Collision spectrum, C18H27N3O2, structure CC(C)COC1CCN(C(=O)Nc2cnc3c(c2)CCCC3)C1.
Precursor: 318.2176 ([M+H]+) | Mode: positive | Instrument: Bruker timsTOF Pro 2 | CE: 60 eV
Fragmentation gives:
175.087 100, 173.071 3, 159.056 3, 147.056 34, 133.040 19
CCS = 189.9
